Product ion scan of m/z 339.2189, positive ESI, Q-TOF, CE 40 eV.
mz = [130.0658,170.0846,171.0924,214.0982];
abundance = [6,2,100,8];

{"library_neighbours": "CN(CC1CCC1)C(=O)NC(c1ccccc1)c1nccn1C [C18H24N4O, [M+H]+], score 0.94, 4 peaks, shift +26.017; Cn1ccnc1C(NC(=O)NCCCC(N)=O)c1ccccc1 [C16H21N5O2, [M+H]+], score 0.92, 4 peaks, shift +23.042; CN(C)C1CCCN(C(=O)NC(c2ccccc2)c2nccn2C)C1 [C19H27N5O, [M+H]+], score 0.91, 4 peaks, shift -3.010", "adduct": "[M+H]+", "formula": "C20H26N4O", "precursor_ion": "C20H27N4O+", "rdbe": "10", "smiles": "CC(C1CC1)N(C(=O)NC(c1ccccc1)c1nccn1C)C1CC1"}
